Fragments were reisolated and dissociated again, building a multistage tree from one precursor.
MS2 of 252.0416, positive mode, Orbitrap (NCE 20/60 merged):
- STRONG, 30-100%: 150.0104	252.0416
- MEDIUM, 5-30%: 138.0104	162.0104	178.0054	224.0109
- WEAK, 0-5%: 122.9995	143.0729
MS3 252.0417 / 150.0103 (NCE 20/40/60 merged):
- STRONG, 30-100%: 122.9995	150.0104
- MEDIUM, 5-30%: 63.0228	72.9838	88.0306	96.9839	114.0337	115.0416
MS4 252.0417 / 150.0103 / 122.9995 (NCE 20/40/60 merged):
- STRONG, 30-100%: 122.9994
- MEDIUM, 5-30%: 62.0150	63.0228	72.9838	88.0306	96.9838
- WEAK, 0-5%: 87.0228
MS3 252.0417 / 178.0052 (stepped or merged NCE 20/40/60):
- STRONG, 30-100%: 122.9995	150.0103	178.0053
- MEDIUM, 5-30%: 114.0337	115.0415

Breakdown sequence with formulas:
C12H11ClNO3+, minus C4H6O3 gives C8H5ClN+, minus CHN gives C7H4Cl+
C12H11ClNO3+, minus C3H6O2 gives C9H5ClNO+
Question: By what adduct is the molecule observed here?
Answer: [M+H]+
Question: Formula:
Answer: C12H10ClNO3
Question: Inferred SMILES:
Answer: O=C(O)c1cn(CC)c2ccc(Cl)cc2c1=O
